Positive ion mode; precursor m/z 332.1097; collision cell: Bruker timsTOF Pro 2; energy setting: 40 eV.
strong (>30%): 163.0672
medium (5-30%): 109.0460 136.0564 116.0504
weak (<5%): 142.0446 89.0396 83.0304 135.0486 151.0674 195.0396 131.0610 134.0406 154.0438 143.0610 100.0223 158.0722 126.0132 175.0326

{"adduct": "[M+H]+", "neutral_mass": "331.1015", "precursor_ion": "C14H15FN7S+", "fragments": "142.0446 C5H8N3S+, 109.0460 C7H6F+, 89.0396 C7H5+", "diagnostic_ions": "109.0460 = fluorobenzyl", "formula": "C14H14FN7S", "smiles": "Cc1ccc(F)c(-n2nnnc2CSc2nncn2C2CC2)c1", "name": "5-{[(4-cyclopropyl-4H-1,2,4-triazol-3-yl)sulfanyl]methyl}-1-(2-fluoro-5-methylphenyl)-1H-1,2,3,4-tetrazole"}
